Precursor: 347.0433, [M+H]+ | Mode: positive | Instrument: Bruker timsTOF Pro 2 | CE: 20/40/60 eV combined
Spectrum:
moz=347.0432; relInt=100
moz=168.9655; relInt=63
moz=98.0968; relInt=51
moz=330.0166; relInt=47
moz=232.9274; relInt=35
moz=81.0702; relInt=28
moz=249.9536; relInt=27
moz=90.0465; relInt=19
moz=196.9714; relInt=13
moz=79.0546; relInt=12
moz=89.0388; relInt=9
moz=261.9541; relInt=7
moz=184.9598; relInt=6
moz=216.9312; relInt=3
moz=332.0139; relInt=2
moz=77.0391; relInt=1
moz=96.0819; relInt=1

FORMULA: C13H19BrN2O2S
NAME: N-[(1R,2R)-2-aminocyclohexyl]-2-bromo-4-methylbenzene-1-sulfonamide
SMILES: N(C1CCCCC1N)S(=O)(=O)c1ccc(C)cc1Br
